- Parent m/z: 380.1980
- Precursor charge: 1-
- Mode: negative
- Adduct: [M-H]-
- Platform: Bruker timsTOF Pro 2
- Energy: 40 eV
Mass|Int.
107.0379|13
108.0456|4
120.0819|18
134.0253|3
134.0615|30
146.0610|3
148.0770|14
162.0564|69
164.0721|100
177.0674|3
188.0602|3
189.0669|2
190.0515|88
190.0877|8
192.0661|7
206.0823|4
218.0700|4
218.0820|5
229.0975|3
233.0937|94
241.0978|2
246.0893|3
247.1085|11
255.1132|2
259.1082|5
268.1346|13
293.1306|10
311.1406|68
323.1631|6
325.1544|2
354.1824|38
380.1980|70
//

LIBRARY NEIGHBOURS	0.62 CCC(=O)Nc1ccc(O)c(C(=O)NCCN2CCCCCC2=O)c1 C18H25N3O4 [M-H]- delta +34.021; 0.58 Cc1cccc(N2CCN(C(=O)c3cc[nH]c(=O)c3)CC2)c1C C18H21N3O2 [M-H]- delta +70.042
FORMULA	C22H27N3O3
PRECURSOR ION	C22H26N3O3-
FRAGMENTS	233.0937 C12H13N2O3-; 190.0515 C10H8NO3-; 164.0721 C9H10NO2-
GROUPS	amide, phenol, aniline nitrogen, benzene ring, piperazine
NAME	N-{3-[4-(2,3-dimethylphenyl)piperazine-1-carbonyl]-4-hydroxyphenyl}propanamide
SMILES	CCC(=O)Nc1ccc(O)c(C(=O)N2CCN(c3cccc(C)c3C)CC2)c1
